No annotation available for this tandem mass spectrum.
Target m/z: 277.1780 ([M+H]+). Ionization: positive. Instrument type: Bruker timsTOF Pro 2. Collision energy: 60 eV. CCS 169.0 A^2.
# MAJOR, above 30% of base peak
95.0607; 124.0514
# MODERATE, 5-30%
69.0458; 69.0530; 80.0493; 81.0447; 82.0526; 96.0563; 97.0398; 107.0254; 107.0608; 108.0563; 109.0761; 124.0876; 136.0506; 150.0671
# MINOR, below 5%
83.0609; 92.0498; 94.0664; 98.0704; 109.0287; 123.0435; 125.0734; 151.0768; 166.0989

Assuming [M+H]+, what neutral mass results? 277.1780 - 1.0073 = 276.1707 Da.
12 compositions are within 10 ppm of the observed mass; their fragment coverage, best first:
C13H20N6O +3.1 ppm, 96%
C10H21FN6O2 -1.0 ppm, 52%
C11H25N4O2P -2.9 ppm, 49%
C10H24N6OS -9.1 ppm, 49%
Chosen: C13H20N6O. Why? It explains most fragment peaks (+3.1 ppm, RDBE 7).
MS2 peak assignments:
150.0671 C7H8N3O+, loss of C6H13N3
124.0514 C5H6N3O+, loss of C8H15N3
107.0254 C5H3N2O+, loss of C8H18N4
96.0563 C4H6N3+, loss of C9H15N3O
95.0607 C5H7N2+, loss of C8H14N4O
82.0526 C4H6N2+, loss of C9H15N4O
81.0447 C4H5N2+, loss of C9H16N4O
Annotation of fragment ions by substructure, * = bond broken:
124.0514 *C(=O)Nc1cn(C)nc1*
96.0563 *Nc1cn(C)nc1*
95.0607 *CCc1cn[nH]c1
82.0526 *Cc1cn[nH]c1
Spectrum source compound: CC(C)c1nn(C)cc1NC(=O)NCCc1cn[nH]c1, C13H20N6O.
